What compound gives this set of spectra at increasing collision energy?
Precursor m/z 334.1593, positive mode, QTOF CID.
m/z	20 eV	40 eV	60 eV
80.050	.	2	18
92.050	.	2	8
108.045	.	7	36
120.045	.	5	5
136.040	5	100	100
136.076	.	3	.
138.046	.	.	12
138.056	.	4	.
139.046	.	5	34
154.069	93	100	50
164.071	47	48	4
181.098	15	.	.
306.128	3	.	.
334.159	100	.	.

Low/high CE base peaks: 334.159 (C17H24N3O2S+) / 136.040 (C7H6NO2+).
Adduct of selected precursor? [M+H]+
Annotated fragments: 181.098 C9H13N2O2+; 164.071 C9H10NO2+; 154.069 C8H12NS+; 139.046 C7H9NS+; 136.040 C7H6NO2+; 108.045 C6H6NO+; 80.050 C5H6N+
Elemental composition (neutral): C17H23N3O2S
Annotated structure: CCOc1nc(C)ccc1C(=O)NCCc1nc(CC)c(C)s1
